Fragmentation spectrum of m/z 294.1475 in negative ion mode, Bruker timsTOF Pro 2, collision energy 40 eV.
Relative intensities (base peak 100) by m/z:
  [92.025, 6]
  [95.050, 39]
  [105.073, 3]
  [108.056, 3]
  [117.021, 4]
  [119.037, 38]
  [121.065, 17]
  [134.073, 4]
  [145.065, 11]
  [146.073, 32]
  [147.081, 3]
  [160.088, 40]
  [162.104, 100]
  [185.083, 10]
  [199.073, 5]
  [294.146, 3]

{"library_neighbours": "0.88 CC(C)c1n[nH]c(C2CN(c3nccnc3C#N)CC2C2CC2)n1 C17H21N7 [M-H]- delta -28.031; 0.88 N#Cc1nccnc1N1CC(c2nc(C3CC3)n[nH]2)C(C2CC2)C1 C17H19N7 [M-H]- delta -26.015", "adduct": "[M-H]-", "formula": "C15H17N7", "fragments": "162.104 C9H12N3-, 160.088 C9H10N3-, 146.073 C8H8N3-, 119.037 C5H3N4-, 95.050 C4H5N3-", "name": "rac-4-[(3R,4R)-3-cyclopropyl-4-(3-methyl-1H-1,2,4-triazol-5-yl)pyrrolidin-1-yl]pyrimidine-2-carbonitrile", "smiles": "Cc1n[nH]c(C2CN(c3ccnc(C#N)n3)CC2C2CC2)n1"}
